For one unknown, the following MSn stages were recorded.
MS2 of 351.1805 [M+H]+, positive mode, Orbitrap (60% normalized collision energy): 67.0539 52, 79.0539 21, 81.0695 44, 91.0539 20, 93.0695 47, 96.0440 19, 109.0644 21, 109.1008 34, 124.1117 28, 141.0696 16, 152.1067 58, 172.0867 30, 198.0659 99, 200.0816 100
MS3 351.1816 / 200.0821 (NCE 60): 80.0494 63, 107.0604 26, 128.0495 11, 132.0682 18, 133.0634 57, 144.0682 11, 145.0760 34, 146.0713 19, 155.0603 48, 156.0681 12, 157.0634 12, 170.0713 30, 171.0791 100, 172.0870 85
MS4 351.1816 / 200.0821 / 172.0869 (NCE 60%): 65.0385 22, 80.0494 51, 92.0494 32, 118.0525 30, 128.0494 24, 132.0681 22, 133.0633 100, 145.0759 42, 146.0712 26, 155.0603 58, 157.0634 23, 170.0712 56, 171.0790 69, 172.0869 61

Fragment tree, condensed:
C20H23N4O2+, minus C9H13NO gives C11H10N3O+, minus CO gives C10H10N3+
Which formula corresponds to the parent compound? C20H22N4O2
Inferred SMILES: c1c(NC(=O)CC2CC3CCC(C2)N3)ccc2nc(-c3ccco3)[nH]c12
